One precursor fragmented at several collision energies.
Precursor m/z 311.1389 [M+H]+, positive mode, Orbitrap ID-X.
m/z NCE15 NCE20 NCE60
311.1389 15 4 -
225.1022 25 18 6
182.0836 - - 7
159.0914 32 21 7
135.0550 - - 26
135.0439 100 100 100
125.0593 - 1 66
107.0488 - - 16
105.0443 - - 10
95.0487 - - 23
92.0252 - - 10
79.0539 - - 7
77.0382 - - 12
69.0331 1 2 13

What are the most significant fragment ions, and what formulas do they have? 225.1022 C14H13N2O+; 159.0914 C10H11N2+; 135.0550 C7H7N2O+; 135.0439 C8H7O2+; 107.0488 C7H7O+; 105.0443 C6H5N2+; 95.0487 C6H7O+; 77.0382 C6H5+. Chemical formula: C18H18N2O3. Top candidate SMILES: COc1cccc(C(=O)N2c3ccccc3NC(=O)CC2C)c1.
